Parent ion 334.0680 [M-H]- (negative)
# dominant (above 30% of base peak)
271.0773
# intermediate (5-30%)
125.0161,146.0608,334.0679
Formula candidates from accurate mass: C17H18ClNO2S (+1.8 ppm), C23H10FNO (+1.9 ppm), C15H14FN3O3S (+3.8 ppm), C13H18ClNO7 (-5.7 ppm); 90 CHNOPSFCl formulas within 10 ppm
What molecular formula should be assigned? C17H18ClNO2S
Structure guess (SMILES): Cc1c(CS(C)=O)cccc1NC(=O)Cc1cccc(Cl)c1
Structure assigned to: 2-(3-chlorophenyl)-N-[3-(methanesulfinylmethyl)-2-methylphenyl]acetamide
Instrument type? Bruker timsTOF Pro 2
CE: 20 eV
Collision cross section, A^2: 183.6
